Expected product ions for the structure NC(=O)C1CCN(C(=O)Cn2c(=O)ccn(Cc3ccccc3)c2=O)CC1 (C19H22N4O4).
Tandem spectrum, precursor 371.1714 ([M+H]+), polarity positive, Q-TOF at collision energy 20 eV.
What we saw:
243.077	999
129.103	281
215.082	170
371.171	134
91.054	27
